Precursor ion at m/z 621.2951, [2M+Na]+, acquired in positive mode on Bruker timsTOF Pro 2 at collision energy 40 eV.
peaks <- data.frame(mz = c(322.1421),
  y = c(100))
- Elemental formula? C18H21NO3
- Assign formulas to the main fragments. 322.1421 C18H21NNaO3+
- What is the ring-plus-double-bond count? 9
